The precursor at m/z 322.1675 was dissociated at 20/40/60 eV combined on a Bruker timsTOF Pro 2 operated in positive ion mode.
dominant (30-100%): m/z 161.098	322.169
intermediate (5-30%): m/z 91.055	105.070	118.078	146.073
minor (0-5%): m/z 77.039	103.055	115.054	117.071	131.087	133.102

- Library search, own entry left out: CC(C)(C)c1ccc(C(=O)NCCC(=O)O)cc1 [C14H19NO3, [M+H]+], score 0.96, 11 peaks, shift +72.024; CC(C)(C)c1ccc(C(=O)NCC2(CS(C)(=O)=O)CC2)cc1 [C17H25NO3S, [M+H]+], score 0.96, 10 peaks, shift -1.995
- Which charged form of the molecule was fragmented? [M+H]+
- what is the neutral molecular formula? C18H19N5O
- Molecular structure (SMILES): CC(C)(C)c1ccc(C(=O)Nc2cnn(-c3ncccn3)c2)cc1
